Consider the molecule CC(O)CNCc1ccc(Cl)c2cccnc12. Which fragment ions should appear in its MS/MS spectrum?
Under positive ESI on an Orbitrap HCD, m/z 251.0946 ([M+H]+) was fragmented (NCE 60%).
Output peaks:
strong (>30%): 176.0260 [C10H7ClN+] 141.0570 [C10H7N+]
medium (5-30%): 194.0366
weak (<5%): 140.0493 [C10H6N+]
